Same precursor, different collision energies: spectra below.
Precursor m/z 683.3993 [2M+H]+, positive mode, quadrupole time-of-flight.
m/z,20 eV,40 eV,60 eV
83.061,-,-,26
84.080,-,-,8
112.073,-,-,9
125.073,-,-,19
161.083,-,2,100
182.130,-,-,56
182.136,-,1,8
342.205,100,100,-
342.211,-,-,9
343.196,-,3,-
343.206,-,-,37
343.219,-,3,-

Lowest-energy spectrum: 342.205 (C17H24N7O+) on top. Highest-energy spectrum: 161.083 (C8H9N4+) on top.
{"fragments": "342.205 C17H24N7O+; 182.130 C9H16N3O+; 161.083 C8H9N4+; 125.073 C6H9N2O+; 83.061 C4H7N2+", "formula": "C17H23N7O", "smiles": "CN1CCOC(CNc2ccnc3c2cnn3C)C1c1cncn1C"}
